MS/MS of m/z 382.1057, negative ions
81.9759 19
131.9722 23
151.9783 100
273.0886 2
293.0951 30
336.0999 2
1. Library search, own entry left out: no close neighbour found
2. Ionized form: [M+HCOO]-
3. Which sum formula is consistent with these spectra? C13H18F3N3O2S
4. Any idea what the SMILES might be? CC1(C)CC(NC(=O)NCc2nc(C(F)(F)F)cs2)CCO1
5. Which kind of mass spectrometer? Bruker timsTOF Pro 2
6. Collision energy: 40 eV
7. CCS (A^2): 190.4
